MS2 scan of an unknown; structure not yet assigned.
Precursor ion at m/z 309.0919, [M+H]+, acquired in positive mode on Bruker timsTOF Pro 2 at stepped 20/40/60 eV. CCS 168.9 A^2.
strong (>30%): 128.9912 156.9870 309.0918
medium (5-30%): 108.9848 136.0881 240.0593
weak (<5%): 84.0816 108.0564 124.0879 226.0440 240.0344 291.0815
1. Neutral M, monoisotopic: 308.0840
2. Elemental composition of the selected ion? C14H15ClFN4O+
3. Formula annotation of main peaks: 240.0593 C12H12ClFNO+, 156.9870 C7H3ClFO+, 128.9912 C6H3ClF+
4. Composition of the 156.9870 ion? C7H3ClFO+
5. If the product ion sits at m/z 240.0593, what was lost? C2H3N3
6. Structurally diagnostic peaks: 84.0816 = tetrahydropyridinium (piperidine type)
7. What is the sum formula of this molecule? C14H14ClFN4O
8. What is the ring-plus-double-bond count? 9
9. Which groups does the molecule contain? amide, benzene ring, piperidine, aryl fluoride, aryl chloride
10. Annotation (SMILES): O=C(c1cc(Cl)ccc1F)N1CCCCC1c1nc[nH]n1
